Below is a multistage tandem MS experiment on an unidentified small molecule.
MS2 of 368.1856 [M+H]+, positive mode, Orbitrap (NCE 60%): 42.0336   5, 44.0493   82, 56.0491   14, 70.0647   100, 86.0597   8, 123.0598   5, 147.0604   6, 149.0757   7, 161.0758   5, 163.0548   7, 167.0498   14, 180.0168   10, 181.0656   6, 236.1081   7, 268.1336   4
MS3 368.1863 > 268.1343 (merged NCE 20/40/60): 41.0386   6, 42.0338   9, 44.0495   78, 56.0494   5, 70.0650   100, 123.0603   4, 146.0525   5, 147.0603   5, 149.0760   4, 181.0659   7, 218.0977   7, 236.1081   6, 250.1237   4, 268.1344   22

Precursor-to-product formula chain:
C19H27FNO5+ -(C5H8O2)-> C14H19FNO3+
{"formula": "C19H26FNO5", "smiles": "OCC1CN(C(=O)OC(C)(C)C)CCC1c1ccc(F)c(C(=O)OC)c1"}
